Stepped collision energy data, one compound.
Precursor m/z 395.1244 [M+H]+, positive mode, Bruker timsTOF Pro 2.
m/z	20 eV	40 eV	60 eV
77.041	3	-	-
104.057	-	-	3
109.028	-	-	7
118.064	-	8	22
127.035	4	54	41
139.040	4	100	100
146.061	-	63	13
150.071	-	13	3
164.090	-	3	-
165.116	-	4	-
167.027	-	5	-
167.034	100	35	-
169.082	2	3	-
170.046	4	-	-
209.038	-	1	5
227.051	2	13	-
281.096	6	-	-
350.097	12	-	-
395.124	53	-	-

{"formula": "C19H20F2N2O3S", "name": "N-[1-(2,4-difluorophenyl)-2-methylpropyl]-1-oxo-1,2,3,4-tetrahydroisoquinoline-7-sulfonamide", "smiles": "CC(C)C(NS(=O)(=O)c1ccc2c(c1)C(=O)NCC2)c1ccc(F)cc1F"}
